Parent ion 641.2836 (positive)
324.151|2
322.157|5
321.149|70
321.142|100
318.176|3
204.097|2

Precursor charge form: [2M+H]+. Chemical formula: C16H20N2O5. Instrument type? Bruker timsTOF Pro 2. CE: 20 eV. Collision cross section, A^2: 239.4.
